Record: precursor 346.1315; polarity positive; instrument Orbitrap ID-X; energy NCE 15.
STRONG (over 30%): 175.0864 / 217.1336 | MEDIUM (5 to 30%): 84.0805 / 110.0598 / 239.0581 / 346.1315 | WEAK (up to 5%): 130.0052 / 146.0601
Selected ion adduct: [M+H]+. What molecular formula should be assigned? C18H20ClN3O2. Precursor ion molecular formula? C18H21ClN3O2+. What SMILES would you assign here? Cc1cccc(NC(=O)N2CCC(Oc3ccc(Cl)cn3)CC2)c1.
